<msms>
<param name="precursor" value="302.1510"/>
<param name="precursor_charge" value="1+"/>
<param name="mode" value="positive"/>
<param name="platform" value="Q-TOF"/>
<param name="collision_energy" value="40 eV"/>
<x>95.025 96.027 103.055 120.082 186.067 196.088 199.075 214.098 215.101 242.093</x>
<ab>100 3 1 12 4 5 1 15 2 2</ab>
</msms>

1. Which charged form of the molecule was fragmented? [M+H]+
2. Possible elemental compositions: C8H21ClFN7O2 (+2.6 ppm), C16H19N3O3 (+3.6 ppm), C8H23N5O5S (+5.8 ppm); 30 CHNOPSFCl formulas within 10 ppm
3. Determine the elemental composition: C16H19N3O3
4. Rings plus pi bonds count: 9
5. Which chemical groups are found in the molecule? carboxylic acid, amide, benzene ring, pyrazole
6. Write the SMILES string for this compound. c1ccc(C(C)C(=O)O)cc1NC(=O)c1ccnn1CCC
